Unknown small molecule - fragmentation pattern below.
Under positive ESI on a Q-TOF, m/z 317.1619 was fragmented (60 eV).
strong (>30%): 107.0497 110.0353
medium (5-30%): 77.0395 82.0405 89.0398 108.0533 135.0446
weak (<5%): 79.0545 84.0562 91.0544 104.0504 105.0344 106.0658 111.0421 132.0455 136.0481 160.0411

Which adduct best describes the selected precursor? [M+H]+. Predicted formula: C16H20N4O3. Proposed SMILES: CC(C)Cn1cc(NC(=O)NCc2ccc(C(=O)O)cc2)cn1.
